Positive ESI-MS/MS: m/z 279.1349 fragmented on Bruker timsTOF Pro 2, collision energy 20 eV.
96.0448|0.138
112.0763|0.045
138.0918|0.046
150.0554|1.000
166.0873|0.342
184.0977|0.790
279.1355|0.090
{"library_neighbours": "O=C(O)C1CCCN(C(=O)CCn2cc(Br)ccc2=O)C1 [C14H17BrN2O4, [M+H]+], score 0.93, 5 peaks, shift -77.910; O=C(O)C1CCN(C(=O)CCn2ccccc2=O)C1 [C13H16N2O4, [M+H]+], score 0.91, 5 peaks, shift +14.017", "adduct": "[M+H]+", "neutral_mass": "278.1267", "formula": "C14H18N2O4", "fragments": "184.0977 C9H14NO3+; 166.0873 C9H12NO2+; 150.0554 C8H8NO2+; 138.0918 C8H12NO+; 96.0448 C5H6NO+", "smiles": "O=C(O)C1CCCN(C(=O)CCn2ccccc2=O)C1"}
